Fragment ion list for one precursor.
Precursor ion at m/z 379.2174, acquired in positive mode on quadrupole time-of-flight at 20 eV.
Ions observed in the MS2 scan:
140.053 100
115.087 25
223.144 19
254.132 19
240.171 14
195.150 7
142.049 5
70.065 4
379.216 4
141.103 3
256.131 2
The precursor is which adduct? [M+H]+. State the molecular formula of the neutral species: C19H30N4O2S. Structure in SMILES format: Cc1nc(C)c(C(C)NC(=O)C2CCCN2C(=O)NC2CCCCC2)s1. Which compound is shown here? N1-cyclohexyl-N2-[1-(2,4-dimethyl-1,3-thiazol-5-yl)ethyl]pyrrolidine-1,2-dicarboxamide.
